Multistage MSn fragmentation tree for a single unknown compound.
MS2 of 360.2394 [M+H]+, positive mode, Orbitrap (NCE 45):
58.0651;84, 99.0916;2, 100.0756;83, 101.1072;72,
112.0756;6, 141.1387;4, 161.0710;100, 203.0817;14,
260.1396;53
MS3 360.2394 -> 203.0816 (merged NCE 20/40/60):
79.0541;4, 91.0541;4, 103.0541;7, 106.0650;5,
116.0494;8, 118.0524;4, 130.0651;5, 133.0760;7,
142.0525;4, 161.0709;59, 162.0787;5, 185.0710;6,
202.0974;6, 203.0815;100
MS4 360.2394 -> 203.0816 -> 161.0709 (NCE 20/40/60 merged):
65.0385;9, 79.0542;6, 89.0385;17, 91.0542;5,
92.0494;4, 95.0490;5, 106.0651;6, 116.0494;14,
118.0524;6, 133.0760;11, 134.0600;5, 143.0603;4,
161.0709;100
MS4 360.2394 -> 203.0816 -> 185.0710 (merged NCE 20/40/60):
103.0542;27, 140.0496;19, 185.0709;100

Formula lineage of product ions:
C19H30N5O2+ -(C8H19N3)-> C11H11N2O2+ -(C2H2O)-> C9H9N2O+
C19H30N5O2+ -(C8H19N3)-> C11H11N2O2+ -(H2O)-> C11H9N2O+
{"formula": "C19H29N5O2", "smiles": "Cc1[nH]c(=O)c(C#N)c(C)c1CCC(=O)NCC(C)N1CCN(C)CC1"}
